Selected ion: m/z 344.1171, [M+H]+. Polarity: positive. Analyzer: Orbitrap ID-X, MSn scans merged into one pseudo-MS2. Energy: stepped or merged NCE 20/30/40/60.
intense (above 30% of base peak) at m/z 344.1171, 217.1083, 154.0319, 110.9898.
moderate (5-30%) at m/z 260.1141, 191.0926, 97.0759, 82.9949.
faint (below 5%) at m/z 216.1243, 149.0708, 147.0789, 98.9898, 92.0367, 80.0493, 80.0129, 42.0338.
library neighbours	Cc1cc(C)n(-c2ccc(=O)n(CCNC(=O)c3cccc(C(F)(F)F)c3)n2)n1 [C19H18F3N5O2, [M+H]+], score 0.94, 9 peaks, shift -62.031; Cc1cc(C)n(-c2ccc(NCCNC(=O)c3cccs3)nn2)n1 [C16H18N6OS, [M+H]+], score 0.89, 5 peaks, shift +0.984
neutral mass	343.1103
formula	C16H17N5O2S
precursor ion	C16H18N5O2S+
fragments	260.1141 C12H14N5O2+, 217.1083 C11H13N4O+, 191.0926 C9H11N4O+, 154.0319 C7H8NOS+, 110.9898 C5H3OS+, 97.0759 C5H9N2+, 82.9949 C4H3S+
smiles	Cc1cc(C)n(-c2ccc(=O)n(CCNC(=O)c3cccs3)n2)n1
